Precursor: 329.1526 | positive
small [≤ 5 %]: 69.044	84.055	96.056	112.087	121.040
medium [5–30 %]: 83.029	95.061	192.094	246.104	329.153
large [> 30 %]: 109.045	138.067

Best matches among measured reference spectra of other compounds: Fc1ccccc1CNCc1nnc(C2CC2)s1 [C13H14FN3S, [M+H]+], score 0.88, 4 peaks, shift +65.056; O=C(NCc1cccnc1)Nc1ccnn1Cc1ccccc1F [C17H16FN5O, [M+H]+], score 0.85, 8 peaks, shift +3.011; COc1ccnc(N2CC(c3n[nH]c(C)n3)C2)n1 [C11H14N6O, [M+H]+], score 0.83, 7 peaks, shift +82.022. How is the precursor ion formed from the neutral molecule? [M+H]+. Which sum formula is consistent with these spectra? C16H17FN6O. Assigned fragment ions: 192.094 C10H11FN3+, 138.067 C6H8N3O+, 121.040 C6H5N2O+, 112.087 C5H10N3+, 109.045 C7H6F+, 84.055 C3H6N3+, 69.044 C3H5N2+. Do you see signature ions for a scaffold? 109.045 = fluorobenzyl. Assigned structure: Cc1n[nH]c(C)c1NC(=O)Nc1ccnn1Cc1ccc(F)cc1. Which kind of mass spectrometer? Bruker timsTOF Pro 2. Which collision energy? stepped 20/40/60 eV. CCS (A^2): 176.6.
